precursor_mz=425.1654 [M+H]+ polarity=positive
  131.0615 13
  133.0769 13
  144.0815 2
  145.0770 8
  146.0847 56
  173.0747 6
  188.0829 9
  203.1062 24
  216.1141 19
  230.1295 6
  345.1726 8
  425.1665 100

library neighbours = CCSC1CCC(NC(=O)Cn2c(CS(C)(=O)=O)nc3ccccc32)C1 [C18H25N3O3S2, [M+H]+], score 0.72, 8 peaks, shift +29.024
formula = C22H24N4O3S
precursor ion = C22H25N4O3S+
fragments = 216.1141 C12H14N3O+; 146.0847 C9H10N2+; 131.0615 C8H7N2+
smiles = CS(=O)(=O)Cc1nc2ccccc2n1CC(=O)NCCCn1ccc2ccccc21
instrument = Bruker timsTOF Pro 2
collision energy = 20/40/60 eV combined
ccs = 194.1
